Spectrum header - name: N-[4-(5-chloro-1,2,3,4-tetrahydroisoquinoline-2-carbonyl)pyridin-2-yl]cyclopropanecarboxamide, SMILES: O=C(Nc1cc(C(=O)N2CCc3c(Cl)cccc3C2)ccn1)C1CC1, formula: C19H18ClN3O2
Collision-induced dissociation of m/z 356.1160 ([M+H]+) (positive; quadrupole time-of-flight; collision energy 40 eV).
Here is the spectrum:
strong (>30%): 288.090 [C15H15ClN3O+]
medium (5-30%): 95.061 [C5H7N2+] 123.056 [C6H7N2O+] 166.042 [C9H9ClN+] 194.037 [C10H9ClNO+] 271.063 [C15H12ClN2O+] 338.106 [C19H17ClN3O+]
